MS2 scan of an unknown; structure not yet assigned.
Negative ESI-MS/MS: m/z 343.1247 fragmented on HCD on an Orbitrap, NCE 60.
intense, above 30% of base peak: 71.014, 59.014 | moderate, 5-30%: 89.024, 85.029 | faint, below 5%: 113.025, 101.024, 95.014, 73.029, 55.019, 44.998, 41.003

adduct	[M-H]-
fragments	101.024 C4H5O3-, 89.024 C3H5O3-, 85.029 C4H5O2-, 71.014 C3H3O2-, 59.014 C2H3O2-
formula	C12H24O11
np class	Carbohydrates; Saccharides
smiles	C1(OC(C(O)CO)C(O)C(O)CO)OC(CO)C(O)C(O)C1O
